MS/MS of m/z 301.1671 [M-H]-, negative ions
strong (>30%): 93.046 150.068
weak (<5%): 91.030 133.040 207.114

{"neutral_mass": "302.1743", "candidate_formulas": "C16H22N4O2 (+0.3 ppm), C14H27N2O3P (-5.1 ppm), C9H19FN10O (+5.4 ppm); 18 CHNOPSFCl formulas within 10 ppm", "formula": "C16H22N4O2", "fragments": "150.068 C7H8N3O-; 133.040 C7H5N2O-; 93.046 C5H5N2-", "smiles": "O=C(CNC(=O)C(C1CC1)N1CCCC1)Nc1cccnc1", "instrument": "Bruker timsTOF Pro 2", "collision_energy": "40 eV", "ccs": "178.7"}
